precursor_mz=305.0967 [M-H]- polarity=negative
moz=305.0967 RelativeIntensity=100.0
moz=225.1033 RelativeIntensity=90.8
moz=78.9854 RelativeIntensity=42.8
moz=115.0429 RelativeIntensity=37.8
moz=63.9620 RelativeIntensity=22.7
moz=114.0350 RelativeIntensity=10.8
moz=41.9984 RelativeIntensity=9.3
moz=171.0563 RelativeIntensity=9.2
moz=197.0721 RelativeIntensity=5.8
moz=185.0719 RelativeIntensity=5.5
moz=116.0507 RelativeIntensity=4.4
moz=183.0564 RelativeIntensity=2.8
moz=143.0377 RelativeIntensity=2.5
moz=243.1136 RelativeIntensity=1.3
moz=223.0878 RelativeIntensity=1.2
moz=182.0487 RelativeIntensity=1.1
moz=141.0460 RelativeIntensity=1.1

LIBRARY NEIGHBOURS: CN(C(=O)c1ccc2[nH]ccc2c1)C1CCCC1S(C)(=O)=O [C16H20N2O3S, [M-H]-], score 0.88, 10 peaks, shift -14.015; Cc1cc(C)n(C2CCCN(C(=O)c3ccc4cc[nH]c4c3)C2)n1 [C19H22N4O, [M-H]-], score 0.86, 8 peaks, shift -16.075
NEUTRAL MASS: 306.1038
FORMULA: C15H18N2O3S
DIAGNOSTIC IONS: 41.9984 = cyanate
SMILES: CS(=O)(=O)C1CCCN(C(=O)c2ccc3cc[nH]c3c2)C1
INSTRUMENT: Orbitrap ID-X, MSn scans merged into one pseudo-MS2
COLLISION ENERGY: NCE 20/40/45/60 merged
